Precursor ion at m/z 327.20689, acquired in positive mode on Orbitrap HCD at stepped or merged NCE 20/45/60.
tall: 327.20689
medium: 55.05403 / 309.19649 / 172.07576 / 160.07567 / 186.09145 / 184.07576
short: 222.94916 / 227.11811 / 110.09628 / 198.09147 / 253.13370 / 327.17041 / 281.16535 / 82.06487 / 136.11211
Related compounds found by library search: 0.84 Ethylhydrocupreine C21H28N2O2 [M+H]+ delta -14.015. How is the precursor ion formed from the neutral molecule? [M+H]+. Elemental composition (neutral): C20H26N2O2. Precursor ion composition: C20H27N2O2+. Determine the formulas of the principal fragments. 309.19649 C20H25N2O+; 186.09145 C12H12NO+; 172.07576 C11H10NO+; 160.07567 C10H10NO+; 55.05403 C4H7+. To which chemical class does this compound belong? Cinchona alkaloids. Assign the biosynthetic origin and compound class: Alkaloids > Tryptophan alkaloids. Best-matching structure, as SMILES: CCC1CN2CCC1CC2C(O)c1ccnc2ccc(OC)cc12. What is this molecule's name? Hydroquinine. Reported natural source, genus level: Cinchona.
